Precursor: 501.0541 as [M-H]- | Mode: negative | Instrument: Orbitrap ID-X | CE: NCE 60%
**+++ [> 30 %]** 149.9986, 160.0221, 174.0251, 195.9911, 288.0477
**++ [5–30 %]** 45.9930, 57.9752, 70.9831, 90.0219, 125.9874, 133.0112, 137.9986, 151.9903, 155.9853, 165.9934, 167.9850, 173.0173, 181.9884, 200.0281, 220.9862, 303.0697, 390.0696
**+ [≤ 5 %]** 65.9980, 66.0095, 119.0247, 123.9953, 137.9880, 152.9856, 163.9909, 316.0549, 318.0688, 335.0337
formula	C24H15ClN6O3S
rdbe	20
smiles	O=c1c(N=Nc2ccc(Cl)c([N+](=O)[O-])c2)c(-c2ccccc2)[nH]n1-c1nc(-c2ccccc2)cs1
